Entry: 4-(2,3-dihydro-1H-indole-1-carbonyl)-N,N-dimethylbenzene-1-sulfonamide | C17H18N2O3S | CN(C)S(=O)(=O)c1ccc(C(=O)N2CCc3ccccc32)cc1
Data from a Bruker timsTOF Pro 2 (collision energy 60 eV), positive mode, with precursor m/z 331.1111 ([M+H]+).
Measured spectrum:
mz = [75.023, 76.031, 77.039, 79.054, 91.055, 92.016, 92.049, 103.055, 104.026, 104.049, 105.057, 118.065, 119.073, 120.081, 128.050, 148.076]
intensity = [8, 7, 34, 14, 17, 30, 4, 6, 24, 6, 24, 12, 5, 28, 6, 100]
